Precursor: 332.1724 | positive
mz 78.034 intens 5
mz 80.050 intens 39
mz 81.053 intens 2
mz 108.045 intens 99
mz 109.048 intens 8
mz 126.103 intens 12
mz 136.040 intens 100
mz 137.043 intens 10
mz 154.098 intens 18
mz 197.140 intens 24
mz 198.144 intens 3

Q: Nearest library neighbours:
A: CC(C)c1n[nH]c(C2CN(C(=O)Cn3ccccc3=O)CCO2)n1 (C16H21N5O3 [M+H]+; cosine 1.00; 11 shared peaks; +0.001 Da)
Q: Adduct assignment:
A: [M+H]+
Q: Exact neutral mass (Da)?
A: 331.1644
Q: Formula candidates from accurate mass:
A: C16H21N5O3 (+2.1 ppm), C12H26FNO8 (+2.7 ppm), C13H27F2NO4S (+6.8 ppm), C9H26N5O6P (+9.2 ppm), C13H22F5N3O (-9.6 ppm); 35 CHNOPSFCl formulas within 10 ppm
Q: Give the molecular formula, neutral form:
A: C16H21N5O3
Q: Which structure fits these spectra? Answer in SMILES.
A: O=C(Cn1ccccc1=O)N1CCOC(c2nc(CCC)n[nH]2)C1
Q: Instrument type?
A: Bruker timsTOF Pro 2
Q: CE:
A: 40 eV
Q: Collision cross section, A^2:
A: 170.6
